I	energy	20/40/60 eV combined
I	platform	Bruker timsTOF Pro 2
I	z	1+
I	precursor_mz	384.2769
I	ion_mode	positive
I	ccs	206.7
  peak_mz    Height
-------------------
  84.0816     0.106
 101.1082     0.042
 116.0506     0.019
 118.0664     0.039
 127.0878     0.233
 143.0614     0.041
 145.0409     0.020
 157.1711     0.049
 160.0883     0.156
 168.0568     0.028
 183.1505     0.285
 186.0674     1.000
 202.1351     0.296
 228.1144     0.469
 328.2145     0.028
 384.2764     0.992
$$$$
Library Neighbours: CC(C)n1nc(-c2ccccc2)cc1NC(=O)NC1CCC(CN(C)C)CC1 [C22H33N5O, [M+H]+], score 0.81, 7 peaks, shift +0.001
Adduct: [M+H]+
Neutral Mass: 383.2685
Candidate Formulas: C14H35ClFN9 (+2.2 ppm), C22H33N5O (+2.9 ppm), C18H38FNO6 (+3.4 ppm), C22H38FNOS (+9.9 ppm); 20 CHNOPSFCl formulas within 10 ppm
Formula: C22H33N5O
Fragments: 228.1144 C13H14N3O+, 202.1351 C12H16N3+, 186.0674 C10H8N3O+
Diagnostic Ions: 84.0816 = tetrahydropyridinium (piperidine type)
Groups: tertiary amine; urea; benzene ring; piperidine; pyrazole
Smiles: CC(C)n1nc(-c2ccccc2)cc1NC(=O)NC1CCN(C(C)(C)C)CC1
